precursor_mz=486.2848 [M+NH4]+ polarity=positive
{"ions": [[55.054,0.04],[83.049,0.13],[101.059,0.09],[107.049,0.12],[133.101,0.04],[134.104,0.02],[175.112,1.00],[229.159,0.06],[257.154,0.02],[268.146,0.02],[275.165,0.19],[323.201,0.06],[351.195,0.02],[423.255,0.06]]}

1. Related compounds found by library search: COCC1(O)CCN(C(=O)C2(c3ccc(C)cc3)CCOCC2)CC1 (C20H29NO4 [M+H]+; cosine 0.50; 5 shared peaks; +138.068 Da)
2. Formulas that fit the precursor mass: C28H36O6 (-0.5 ppm), C21H39ClF2N4OS (+1.8 ppm), C29H40OS2 (-2.3 ppm); 67 CHNOPSFCl formulas within 5 ppm
3. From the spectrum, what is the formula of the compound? C28H36O6
4. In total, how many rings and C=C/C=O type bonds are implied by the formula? 11
5. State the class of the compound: Diphenylmethanes
6. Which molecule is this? clinofibrate
7. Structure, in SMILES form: CCC(C)(Oc1ccc(C2(c3ccc(OC(C)(CC)C(=O)O)cc3)CCCCC2)cc1)C(=O)O
8. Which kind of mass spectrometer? Orbitrap ID-X
9. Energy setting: NCE 30
